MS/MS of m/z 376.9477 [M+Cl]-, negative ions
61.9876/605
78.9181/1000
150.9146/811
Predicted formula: C11H11BrN4O2S. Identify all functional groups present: amide, furan, aryl bromide. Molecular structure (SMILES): Cc1nnc(N2CC(NC(=O)c3ccc(Br)o3)C2)s1. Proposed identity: 5-Bromo-N-[1-(5-methyl-1,3,4-thiadiazol-2-yl)azetidin-3-yl]furan-2-carboxamide. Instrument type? Orbitrap ID-X. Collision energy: NCE 60.
